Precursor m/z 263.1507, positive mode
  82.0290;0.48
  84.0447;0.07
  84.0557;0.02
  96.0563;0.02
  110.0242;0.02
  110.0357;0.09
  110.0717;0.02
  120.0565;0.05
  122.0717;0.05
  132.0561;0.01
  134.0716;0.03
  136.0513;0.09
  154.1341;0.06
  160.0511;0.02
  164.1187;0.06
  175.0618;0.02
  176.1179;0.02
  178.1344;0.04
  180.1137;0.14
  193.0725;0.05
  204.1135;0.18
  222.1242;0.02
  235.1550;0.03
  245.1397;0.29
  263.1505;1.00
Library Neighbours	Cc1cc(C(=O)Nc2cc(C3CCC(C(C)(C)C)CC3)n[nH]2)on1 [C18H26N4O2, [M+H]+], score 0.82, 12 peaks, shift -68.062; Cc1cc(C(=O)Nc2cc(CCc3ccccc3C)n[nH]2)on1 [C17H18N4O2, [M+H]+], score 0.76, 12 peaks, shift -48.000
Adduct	[M+H]+
Formula	C13H18N4O2
Precursor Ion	C13H19N4O2+
Fragments	245.1397 C13H17N4O+; 180.1137 C9H14N3O+; 110.0357 C4H4N3O+; 84.0447 C4H6NO+; 82.0290 C4H4NO+
Smiles	N(C(=O)c1cc(C)no1)c1cc(C(CC)CC)n[nH]1
Name	3-methyl-N-[3-(pentan-3-yl)-1H-pyrazol-5-yl]-1,2-oxazole-5-carboxamide
Instrument	Bruker timsTOF Pro 2
Collision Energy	stepped 20/40/60 eV
Ccs	166.8
